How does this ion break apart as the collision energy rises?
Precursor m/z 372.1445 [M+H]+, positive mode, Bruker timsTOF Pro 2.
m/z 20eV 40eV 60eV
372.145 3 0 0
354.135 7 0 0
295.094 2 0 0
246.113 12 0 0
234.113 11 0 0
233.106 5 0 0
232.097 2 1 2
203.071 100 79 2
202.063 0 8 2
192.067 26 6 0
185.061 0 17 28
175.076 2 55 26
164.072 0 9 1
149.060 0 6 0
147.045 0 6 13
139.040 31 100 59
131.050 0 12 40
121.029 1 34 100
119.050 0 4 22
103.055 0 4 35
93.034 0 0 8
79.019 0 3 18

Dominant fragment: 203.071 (C12H11O3+) at low energy, 121.029 (C7H5O2+) at high energy.
{"formula": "C20H21NO6", "smiles": "Cc1oc(CN(C)C(=O)C2CC2c2ccc3c(c2)OCCO3)cc1C(=O)O"}
